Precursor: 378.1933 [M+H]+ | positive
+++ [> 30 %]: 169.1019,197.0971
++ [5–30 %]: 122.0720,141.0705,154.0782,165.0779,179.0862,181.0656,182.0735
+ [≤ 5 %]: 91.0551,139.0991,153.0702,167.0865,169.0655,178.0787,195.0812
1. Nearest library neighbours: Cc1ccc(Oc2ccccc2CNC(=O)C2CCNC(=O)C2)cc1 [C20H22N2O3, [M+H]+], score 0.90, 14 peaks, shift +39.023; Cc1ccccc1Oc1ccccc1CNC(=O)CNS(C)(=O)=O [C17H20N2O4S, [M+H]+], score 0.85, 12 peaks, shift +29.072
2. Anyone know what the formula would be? C21H23N5O2
3. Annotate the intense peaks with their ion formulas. 197.0971 C14H13O+, 181.0656 C13H9O+, 179.0862 C14H11+, 169.1019 C13H13+, 165.0779 C7H9N4O+, 154.0782 C12H10+, 141.0705 C11H9+, 122.0720 C6H8N3+
4. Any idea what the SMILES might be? Cc1cccc(Oc2ccccc2CNC(=O)NC2CCc3ncnn3C2)c1
5. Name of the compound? 1-{[2-(3-methylphenoxy)phenyl]methyl}-3-{5H,6H,7H,8H-[1,2,4]triazolo[1,5-a]pyridin-6-yl}urea
6. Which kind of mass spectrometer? Bruker timsTOF Pro 2
7. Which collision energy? 40 eV
8. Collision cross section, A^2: 185.6
